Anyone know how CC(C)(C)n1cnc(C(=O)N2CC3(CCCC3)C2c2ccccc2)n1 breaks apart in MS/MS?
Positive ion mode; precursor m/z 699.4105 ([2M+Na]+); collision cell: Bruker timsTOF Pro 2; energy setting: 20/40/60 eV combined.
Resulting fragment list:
699.413	16
361.200	100	C20H26N4NaO+
305.138	13	C16H18N4NaO+
203.091	4	C8H12N4NaO+
147.029	5	C4H4N4NaO+
